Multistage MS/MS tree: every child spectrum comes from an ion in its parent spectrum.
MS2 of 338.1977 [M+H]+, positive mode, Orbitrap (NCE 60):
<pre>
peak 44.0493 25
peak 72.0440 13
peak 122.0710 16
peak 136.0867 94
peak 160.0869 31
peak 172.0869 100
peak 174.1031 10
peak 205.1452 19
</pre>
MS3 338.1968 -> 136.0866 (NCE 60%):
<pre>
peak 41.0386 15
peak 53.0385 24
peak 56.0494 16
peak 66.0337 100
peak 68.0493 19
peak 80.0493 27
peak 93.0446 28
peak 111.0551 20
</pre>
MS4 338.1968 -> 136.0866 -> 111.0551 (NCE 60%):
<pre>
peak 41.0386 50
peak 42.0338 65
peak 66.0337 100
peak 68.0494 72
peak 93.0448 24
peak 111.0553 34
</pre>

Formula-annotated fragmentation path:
C19H24N5O+ -(C12H14N2O)-> C7H10N3+
1. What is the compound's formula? C19H23N5O
2. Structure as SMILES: Cc1ccnc(N2CC3CN(C(=O)Nc4ccccc4C)CC3C2)n1
